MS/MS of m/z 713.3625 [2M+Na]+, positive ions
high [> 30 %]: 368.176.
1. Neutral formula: C16H25F2N3O3
2. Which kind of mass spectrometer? Bruker timsTOF Pro 2
3. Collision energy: 20 eV
4. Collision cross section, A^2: 258.8
